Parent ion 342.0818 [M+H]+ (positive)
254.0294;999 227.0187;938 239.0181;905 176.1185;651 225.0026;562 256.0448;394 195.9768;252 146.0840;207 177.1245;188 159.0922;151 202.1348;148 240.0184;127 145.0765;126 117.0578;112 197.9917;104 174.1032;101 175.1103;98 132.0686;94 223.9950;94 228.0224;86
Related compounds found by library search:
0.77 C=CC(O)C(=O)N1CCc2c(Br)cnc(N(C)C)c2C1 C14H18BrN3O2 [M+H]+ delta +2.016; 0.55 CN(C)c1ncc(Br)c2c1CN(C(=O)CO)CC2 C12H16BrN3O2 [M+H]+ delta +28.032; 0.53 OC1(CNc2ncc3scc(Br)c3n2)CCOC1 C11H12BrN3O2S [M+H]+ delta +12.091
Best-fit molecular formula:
C14H20BrN3O2
Exercise: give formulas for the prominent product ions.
254.0294 C10H13BrN3+, 239.0181 C10H12BrN2+, 227.0187 C9H12BrN2+, 225.0026 C9H10BrN2+, 176.1185 C10H14N3+
So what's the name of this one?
1-[5-bromo-8-(dimethylamino)-1,2,3,4-tetrahydro-2,7-naphthyridin-2-yl]-2-methoxypropan-1-one
Candidate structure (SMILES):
COC(C)C(=O)N1CCc2c(Br)cnc(N(C)C)c2C1
MS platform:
Bruker timsTOF Pro 2
Collision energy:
40 eV
Collision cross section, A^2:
169.4
